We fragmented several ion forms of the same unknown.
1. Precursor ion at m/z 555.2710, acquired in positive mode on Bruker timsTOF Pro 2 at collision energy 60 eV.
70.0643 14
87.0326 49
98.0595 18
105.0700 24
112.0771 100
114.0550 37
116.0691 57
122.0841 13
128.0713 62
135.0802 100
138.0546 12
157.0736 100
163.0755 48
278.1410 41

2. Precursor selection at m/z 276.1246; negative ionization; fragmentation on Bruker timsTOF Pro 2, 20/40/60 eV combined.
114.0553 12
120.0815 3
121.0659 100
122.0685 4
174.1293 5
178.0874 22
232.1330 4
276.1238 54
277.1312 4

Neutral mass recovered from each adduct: 277.1319 from 555.2710 as [2M+H]+; 277.1319 from 276.1246 as [M-H]-.
Molecular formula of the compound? C15H19NO4
Major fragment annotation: from the [M-H]- precursor, 232.1330 C14H18NO2-; 178.0874 C10H12NO2-; 174.1293 C12H16N-; 121.0659 C8H9O-; 114.0553 C5H8NO2-
Propose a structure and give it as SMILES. C(=O)(COc1c(C)cccc1C)N1CCC(C(=O)O)C1
Putative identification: 1-[2-(2,6-dimethylphenoxy)acetyl]pyrrolidine-3-carboxylic acid
